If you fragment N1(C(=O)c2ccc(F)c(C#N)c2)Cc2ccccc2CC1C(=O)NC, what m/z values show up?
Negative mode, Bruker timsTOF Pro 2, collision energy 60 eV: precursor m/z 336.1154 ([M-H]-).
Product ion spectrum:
MZ, Relative intensity, Annotation
74.004, 463, 
100.019, 999, C7H2N-
115.056, 126, C9H7-
116.051, 22, C8H6N-
120.026, 266, C7H3FN-
128.051, 22, C9H6N-
130.066, 41, C9H8N-
158.062, 125, C10H8NO-
174.023, 32, C9H3FN2O-
182.049, 65, 
